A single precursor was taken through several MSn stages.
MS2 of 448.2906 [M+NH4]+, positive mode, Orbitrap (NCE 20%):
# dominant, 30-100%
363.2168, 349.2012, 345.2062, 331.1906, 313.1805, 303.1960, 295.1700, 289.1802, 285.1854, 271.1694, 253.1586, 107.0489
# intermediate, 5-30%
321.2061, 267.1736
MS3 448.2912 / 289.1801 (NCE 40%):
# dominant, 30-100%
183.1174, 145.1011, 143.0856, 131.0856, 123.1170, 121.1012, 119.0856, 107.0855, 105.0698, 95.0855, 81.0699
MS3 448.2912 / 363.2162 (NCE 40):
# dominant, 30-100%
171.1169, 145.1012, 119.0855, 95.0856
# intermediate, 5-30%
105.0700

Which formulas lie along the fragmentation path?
C22H42NO8+, minus C4H17NO5 gives C18H25O3+
C22H42NO8+, minus CH11NO3 gives C21H31O5+
formula: C22H38O8
smiles: OC1C(OC)OC(OC)C1(O)CCC1(C)C(C)CCC2(C)C1CC(O)C(O)C21CO1
